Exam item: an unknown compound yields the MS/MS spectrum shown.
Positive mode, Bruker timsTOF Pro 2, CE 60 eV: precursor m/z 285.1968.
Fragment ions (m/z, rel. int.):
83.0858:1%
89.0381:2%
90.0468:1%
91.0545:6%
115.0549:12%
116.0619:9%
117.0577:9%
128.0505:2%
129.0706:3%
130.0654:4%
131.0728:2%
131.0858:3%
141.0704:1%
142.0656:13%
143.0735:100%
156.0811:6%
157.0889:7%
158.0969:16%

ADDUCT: [M+H]+
NEUTRAL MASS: 284.1889
PRECURSOR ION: C18H25N2O+
FRAGMENTS: 158.0969 C11H12N+, 143.0735 C10H9N+, 142.0656 C10H8N+
DIAGNOSTIC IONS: 130.0654 = indolylmethyl (quinolinium)
FORMULA: C18H24N2O
RDBE: 8
GROUPS: amide; benzene ring; indole
SMILES: c1(C)cccc2[nH]cc(CCNC(=O)C3(CC)CCC3)c12
NAME: 1-ethyl-N-[2-(4-methyl-1H-indol-3-yl)ethyl]cyclobutane-1-carboxamide
